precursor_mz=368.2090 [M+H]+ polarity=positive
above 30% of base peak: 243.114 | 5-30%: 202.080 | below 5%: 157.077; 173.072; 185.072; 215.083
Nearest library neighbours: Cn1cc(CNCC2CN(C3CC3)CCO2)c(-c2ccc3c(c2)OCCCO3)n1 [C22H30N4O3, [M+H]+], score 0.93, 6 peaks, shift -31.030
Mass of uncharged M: 367.2008
Possible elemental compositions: C20H25N5O2 (+2.4 ppm), C16H31ClFN3O3 (-5.6 ppm), C17H29N5O2S (-6.7 ppm), C14H30ClN5O4 (+8.4 ppm); 35 CHNOPSFCl formulas within 10 ppm
Chemical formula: C20H25N5O2
Inferred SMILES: Cc1cnn(CCNCc2cn(C)nc2-c2ccc3c(c2)OCCCO3)c1
Instrument: Bruker timsTOF Pro 2
CE: stepped 20/40/60 eV
Collision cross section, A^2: 192.6
